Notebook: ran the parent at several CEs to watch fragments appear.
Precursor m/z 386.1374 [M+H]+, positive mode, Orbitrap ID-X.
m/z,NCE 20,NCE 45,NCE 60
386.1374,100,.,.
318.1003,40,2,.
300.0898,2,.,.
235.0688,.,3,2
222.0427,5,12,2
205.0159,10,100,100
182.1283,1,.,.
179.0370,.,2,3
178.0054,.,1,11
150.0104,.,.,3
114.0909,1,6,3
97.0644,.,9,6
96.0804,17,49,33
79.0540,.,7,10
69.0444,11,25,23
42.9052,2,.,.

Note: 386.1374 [C19H21ClN5O2+] is the top peak at low CE, replaced by 205.0159 [C10H6ClN2O+] once the energy is high.
FRAGMENTS	318.1003 C16H17ClN3O2+, 222.0427 C10H9ClN3O+, 205.0159 C10H6ClN2O+, 96.0804 C6H10N+, 69.0444 C3H5N2+
FORMULA	C19H20ClN5O2
SMILES	O=C(NC1CC(Cn2ccnc2)CC1O)c1cn[nH]c1-c1ccc(Cl)cc1
